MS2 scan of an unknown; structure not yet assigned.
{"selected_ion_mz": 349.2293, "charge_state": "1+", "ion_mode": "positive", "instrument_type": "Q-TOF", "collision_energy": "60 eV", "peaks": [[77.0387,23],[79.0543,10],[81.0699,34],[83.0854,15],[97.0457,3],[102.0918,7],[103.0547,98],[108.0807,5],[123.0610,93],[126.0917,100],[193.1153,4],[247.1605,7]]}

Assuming [M+H]+, what neutral mass results? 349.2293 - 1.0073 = 348.2220 Da.
Considering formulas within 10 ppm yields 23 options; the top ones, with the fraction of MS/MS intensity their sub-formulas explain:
C20H29FN2O2 +2.1 ppm, 100%
C23H28N2O +5.3 ppm, 73%
C13H26F2N8O +6.5 ppm, 76%
C16H25FN8 +9.8 ppm, 73%
Formula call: C20H29FN2O2 | +2.1 ppm | RDBE 7
Product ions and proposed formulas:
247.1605 C15H20FN2+, loss of C5H10O2
126.0917 C7H12NO+, loss of C13H18FNO
123.0610 C8H8F+, loss of C12H22N2O2
103.0547 C8H7+, loss of C12H23FN2O2
102.0918 C5H12NO+, loss of C15H18FNO
83.0854 C6H11+, loss of C14H19FN2O2
81.0699 C6H9+, loss of C14H21FN2O2
79.0543 C6H7+, loss of C14H23FN2O2
77.0387 C6H5+, loss of C14H25FN2O2; phenyl
The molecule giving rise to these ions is CC(C)(C)C(=O)NC1CCC(C(=O)NCCc2cccc(F)c2)CC1 (C20H29FN2O2).
